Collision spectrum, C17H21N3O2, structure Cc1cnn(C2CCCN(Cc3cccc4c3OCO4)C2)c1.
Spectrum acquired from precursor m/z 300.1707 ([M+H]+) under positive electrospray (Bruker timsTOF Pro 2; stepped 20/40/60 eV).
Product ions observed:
m/z=77.0390, I=15 (C6H5+);
m/z=79.0546, I=7 (C6H7+);
m/z=84.0811, I=5 (C5H10N+);
m/z=105.0338, I=6 (C7H5O+);
m/z=135.0444, I=100 (C8H7O2+);
m/z=217.0972, I=2;
m/z=218.1177, I=44 (C13H16NO2+);
m/z=300.1707, I=26 (C17H22N3O2+)
Ion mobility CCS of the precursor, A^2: 170.0
